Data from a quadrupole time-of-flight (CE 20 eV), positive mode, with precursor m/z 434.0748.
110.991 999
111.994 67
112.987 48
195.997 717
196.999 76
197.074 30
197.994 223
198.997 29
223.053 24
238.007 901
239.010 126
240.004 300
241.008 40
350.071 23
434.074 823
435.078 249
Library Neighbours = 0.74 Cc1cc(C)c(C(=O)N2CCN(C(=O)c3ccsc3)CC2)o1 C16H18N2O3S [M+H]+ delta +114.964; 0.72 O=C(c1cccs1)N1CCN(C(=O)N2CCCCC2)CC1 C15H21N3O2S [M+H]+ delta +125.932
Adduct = [M+H]+
Candidate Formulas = C14H25Cl2N3O4S2 (+2.7 ppm), C20H17ClFN3O3S (+2.8 ppm), C13H17ClF4N5O3P (-4.3 ppm), C14H15F4NO10 (+10.0 ppm); 292 CHNOPSFCl formulas within 10 ppm
Formula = C20H17ClFN3O3S
Fragments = 197.074 C9H13N2OS+
Groups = amide, benzene ring, piperazine, thiophene, aryl fluoride, aryl chloride
Smiles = c1cc(F)c(-c2noc(C)c2C(=O)N2CCN(C(=O)c3cccs3)CC2)c(Cl)c1
